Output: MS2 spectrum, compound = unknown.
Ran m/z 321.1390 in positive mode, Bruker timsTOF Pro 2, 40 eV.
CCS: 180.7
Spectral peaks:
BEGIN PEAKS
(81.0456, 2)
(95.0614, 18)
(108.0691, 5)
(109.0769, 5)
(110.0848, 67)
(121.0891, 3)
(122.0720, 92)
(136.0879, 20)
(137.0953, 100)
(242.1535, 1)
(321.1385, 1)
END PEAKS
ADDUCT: [M+H]+
NEUTRAL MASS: 320.1307
PRECURSOR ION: C15H21N4O2S+
FRAGMENTS: 136.0879 C7H10N3+; 122.0720 C6H8N3+; 109.0769 C6H9N2+; 108.0691 C6H8N2+; 95.0614 C5H7N2+
FORMULA: C15H20N4O2S
RDBE: 8
GROUPS: aniline nitrogen, sulfonamide, benzene ring, pyridine
SMILES: CN(C)c1cccc(S(=O)(=O)Nc2ccc(N(C)C)nc2)c1
